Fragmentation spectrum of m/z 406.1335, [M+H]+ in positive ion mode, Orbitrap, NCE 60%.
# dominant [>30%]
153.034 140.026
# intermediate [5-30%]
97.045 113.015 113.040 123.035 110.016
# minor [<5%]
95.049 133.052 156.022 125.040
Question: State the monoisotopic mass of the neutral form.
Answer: 405.1255
Question: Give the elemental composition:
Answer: C20H21ClFN3O3
Question: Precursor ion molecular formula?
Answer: C20H22ClFN3O3+
Question: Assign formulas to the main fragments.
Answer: 153.034 C8H6FO2+; 140.026 C7H7ClN+; 113.040 C6H6FO+; 113.015 C6H6Cl+; 97.045 C6H6F+
Question: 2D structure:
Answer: COc1ccc(F)cc1C(=O)N1CCN(C(C(N)=O)c2ccc(Cl)cc2)CC1
Question: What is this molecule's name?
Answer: 2-(4-chlorophenyl)-2-[4-(5-fluoro-2-methoxybenzoyl)piperazin-1-yl]acetamide
